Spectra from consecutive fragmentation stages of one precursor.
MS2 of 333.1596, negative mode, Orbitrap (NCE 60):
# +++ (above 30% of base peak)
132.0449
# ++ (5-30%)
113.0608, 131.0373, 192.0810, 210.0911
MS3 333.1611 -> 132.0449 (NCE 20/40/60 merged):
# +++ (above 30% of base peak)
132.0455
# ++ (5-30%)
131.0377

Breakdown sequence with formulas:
C21H21N2O2- -(C13H15NO)-> C8H6NO-
ADDUCT	[M-H]-
FORMULA	C21H22N2O2
SMILES	C(Oc1ccc(CC#N)cc1)c1cccc(NC(=O)C2CCCC2)c1
